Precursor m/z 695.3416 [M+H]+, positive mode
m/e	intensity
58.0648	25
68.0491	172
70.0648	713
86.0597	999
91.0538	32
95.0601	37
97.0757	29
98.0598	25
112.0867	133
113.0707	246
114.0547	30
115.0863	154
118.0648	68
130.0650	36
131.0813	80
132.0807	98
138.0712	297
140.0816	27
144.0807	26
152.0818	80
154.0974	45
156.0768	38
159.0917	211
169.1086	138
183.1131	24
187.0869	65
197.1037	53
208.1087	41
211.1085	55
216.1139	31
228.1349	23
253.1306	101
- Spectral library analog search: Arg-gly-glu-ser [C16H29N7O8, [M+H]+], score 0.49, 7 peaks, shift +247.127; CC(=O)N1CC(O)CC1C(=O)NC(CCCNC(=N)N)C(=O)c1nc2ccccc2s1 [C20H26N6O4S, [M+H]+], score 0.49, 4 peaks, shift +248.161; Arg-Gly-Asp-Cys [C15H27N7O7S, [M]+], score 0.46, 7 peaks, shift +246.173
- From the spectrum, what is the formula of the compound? C33H43FN10O6
- What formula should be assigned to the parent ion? C33H44FN10O6+
- Characteristic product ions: 159.0917 = tryptophan immonium, 70.0648 = pyrrolinium (proline/pyrrolidine immonium)
- 2D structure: c1(CC(NC(=O)CNC(=O)C(CCCN=C(N)N)NC(=O)C2CC(O)CN2C(=O)C(N)Cc2ccc(F)cc2)C(N)=O)c[nH]c2ccccc12
- Name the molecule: Nemifitide
- Which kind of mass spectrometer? Orbitrap ID-X
- Which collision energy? NCE 60
